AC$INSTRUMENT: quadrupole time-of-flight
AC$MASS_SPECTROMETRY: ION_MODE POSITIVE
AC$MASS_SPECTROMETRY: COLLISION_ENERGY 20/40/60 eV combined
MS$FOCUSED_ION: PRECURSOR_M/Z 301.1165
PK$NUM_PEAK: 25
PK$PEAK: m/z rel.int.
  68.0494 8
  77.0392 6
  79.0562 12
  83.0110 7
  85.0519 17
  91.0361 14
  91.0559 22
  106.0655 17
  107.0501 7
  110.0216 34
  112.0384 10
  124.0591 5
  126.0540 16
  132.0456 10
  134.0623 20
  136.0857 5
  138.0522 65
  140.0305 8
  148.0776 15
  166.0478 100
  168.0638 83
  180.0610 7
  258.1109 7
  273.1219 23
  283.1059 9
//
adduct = [M+H-CH3OH]+
candidate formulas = C12H20F4N2O4 (-1.5 ppm), C15H19F3N2O3 (+2.0 ppm), C8H25ClN8S2 (+6.7 ppm), C14H25N2O3PS (+9.3 ppm); 60 CHNOPSFCl formulas within 10 ppm
formula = C15H19F3N2O3
smiles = COCc1cccc(NC(=O)C2COCCN2CC(F)(F)F)c1
